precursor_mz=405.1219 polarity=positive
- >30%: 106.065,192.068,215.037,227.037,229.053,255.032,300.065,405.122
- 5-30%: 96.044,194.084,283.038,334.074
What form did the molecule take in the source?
[M+H]+
Which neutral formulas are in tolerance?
C11H14F6N8O2 (+0.6 ppm), C15H18F2N4O7 (+0.7 ppm), C21H17ClN6O (-1.5 ppm), C24H15F3N2O (+2.4 ppm), C26H16N2O3 (-3.6 ppm); 93 CHNOPSFCl formulas within 5 ppm
Determine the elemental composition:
C21H17ClN6O
Product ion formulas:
300.065 C14H11ClN5O+; 283.038 C14H8ClN4O+; 106.065 C7H8N+
Canonical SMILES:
c1ccc(Cl)c(-n2nnc(C(=O)NC(C)c3cccnc3)c2-c2ccccn2)c1
Instrument:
Orbitrap ID-X, MSn scans merged into one pseudo-MS2
CE:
NCE 20/30/40/60 merged
